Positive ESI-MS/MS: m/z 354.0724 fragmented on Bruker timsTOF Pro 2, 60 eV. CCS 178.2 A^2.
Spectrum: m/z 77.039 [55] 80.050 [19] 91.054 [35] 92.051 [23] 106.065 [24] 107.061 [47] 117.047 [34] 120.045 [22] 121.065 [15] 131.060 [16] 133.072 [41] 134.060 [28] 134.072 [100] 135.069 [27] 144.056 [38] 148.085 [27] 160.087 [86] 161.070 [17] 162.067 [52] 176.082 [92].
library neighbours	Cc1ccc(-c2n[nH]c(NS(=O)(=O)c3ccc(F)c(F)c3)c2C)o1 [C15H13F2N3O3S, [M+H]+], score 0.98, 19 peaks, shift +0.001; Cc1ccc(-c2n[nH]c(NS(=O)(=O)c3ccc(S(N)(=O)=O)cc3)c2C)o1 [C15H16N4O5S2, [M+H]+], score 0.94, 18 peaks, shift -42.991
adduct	[M+H]+
formula	C15H13F2N3O3S
precursor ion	C15H14F2N3O3S+
fragments	176.082 C9H10N3O+; 161.070 C9H9N2O+; 160.087 C9H10N3+; 148.085 C8H10N3+; 144.056 C8H6N3+; 134.072 C7H8N3+; 131.060 C8H7N2+; 77.039 C6H5+
diagnostic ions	77.039 = phenyl
groups	sulfonamide; benzene ring; furan; pyrazole; aryl fluoride
smiles	Cc1ccc(-c2n[nH]c(NS(=O)(=O)c3cc(F)ccc3F)c2C)o1
